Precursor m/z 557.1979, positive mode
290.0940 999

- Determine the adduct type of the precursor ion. [2M+Na]+
- Elemental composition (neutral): C12H17N3O2S
- Instrument: Bruker timsTOF Pro 2
- CE: 20 eV
- Collision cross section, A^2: 220.1
